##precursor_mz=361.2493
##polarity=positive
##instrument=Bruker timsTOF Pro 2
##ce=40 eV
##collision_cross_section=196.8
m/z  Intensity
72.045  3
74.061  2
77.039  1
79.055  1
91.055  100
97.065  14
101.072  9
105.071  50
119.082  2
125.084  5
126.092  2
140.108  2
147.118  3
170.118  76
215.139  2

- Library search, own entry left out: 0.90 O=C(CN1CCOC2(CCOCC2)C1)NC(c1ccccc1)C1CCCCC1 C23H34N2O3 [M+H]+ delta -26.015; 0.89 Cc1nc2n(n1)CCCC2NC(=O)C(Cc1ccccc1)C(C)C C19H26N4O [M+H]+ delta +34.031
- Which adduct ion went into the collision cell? [M+H]+
- Which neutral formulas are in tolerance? C21H32N2O3 (+2.0 ppm), C19H37O4P (-2.6 ppm), C16H30F2N6O (-8.0 ppm), C19H31F3N2O (+8.8 ppm); 21 CHNOPSFCl formulas within 10 ppm
- Proposed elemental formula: C21H32N2O3
- What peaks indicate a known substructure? 91.055 = benzyl/tropylium
- Proper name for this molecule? 2-{1,9-dioxa-4-azaspiro[5.5]undecan-4-yl}-N-(3-methyl-1-phenylbutyl)acetamide
- Top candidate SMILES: CC(C)CC(NC(=O)CN1CCOC2(CCOCC2)C1)c1ccccc1
